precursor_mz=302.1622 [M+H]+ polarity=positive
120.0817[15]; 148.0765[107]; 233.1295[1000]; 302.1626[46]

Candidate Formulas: C7H21ClFN9O (+2.5 ppm), C15H19N5O2 (+3.5 ppm), C10H20ClN9 (+6.3 ppm), C12H25F2NO3S (+8.6 ppm); 22 CHNOPSFCl formulas within 10 ppm
Formula: C15H19N5O2
Fragments: 233.1295 C13H17N2O2+; 148.0765 C9H10NO+
Smiles: CNC(=O)c1ccc(CN2CCOCC2c2nc[nH]n2)cc1
Name: N-methyl-4-{[3-(1H-1,2,4-triazol-3-yl)morpholin-4-yl]methyl}benzamide
Instrument: Bruker timsTOF Pro 2
Collision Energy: 20 eV
Ccs: 174.6
